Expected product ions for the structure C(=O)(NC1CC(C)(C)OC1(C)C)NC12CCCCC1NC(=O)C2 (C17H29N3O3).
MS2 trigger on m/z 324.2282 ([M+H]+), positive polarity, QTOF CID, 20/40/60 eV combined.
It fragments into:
low (<5%): 127.112 [C8H15O+]; 306.218 [C17H28N3O2+]; 77.039 [C6H5+]; 96.081 [C6H10N+]; 86.097 [C5H12N+]; 103.055 [C8H7+]; 91.055 [C7H7+]
mid (5-30%): 126.129 [C8H16N+]; 121.066 [C8H9O+]; 95.086 [C7H11+]; 113.072 [C5H9N2O+]; 155.118 [C8H15N2O+]; 88.076 [C4H10NO+]; 198.124 [C9H16N3O2+]; 93.071 [C7H9+]
high (>30%): 138.092 [C8H12NO+]; 187.145 [C9H19N2O2+]; 324.229 [C17H30N3O3+]; 169.135 [C9H17N2O+]; 109.102 [C8H13+]
